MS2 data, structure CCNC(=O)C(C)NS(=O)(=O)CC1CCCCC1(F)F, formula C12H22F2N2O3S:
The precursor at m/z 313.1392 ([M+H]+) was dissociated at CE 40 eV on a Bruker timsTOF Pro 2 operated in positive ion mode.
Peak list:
[67.054,3] C5H7+ / [72.080,4] C4H10N+ / [73.045,2] C4H6F+ / [74.006,3] C2H4NS+ / [77.038,18] C6H5+ / [85.045,4] C5H6F+
[91.055,23] C7H7+ / [92.017,4] C2H6NOS+ / [93.070,69] C7H9+ / [95.086,2] C7H11+ / [113.077,100] C7H10F+ / [117.102,3] C5H13N2O+
[136.113,6] / [156.119,3] / [163.055,7] / [200.075,7]
CCS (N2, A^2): 167.9
